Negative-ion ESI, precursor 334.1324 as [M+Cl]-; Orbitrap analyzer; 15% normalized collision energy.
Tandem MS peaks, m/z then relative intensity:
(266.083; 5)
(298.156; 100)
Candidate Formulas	C9H25N5O4S (+0.9 ppm), C17H21N3O2 (-1.3 ppm), C10H21N9S (-3.6 ppm); 11 CHNOPSFCl formulas within 5 ppm
Formula	C17H21N3O2
Fragments	298.156 C17H20N3O2-
Smiles	COc1ccc(CC(C)C(=O)Nc2cc(C3CC3)[nH]n2)cc1
